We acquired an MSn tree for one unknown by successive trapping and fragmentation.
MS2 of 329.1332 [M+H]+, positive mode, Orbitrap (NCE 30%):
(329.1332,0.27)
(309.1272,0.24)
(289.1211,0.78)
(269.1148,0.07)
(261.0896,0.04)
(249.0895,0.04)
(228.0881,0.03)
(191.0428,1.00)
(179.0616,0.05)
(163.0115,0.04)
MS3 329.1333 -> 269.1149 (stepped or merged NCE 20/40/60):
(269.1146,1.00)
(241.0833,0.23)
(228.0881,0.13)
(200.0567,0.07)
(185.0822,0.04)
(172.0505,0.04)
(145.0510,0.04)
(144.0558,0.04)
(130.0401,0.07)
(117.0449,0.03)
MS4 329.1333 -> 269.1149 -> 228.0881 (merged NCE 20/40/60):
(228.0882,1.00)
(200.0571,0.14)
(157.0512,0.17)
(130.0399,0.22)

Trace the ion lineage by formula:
C13H16F3N6O+ -(F3H3)-> C13H13N6O+ -(C2H3N)-> C11H10N5O+
FORMULA	C13H15F3N6O
SMILES	O=C(Nc1nnc(C)n1C1CC1)c1cn(CC)nc1C(F)(F)F
NAME	N-(4-cyclopropyl-5-methyl-4H-1,2,4-triazol-3-yl)-1-ethyl-3-(trifluoromethyl)-1H-pyrazole-4-carboxamide
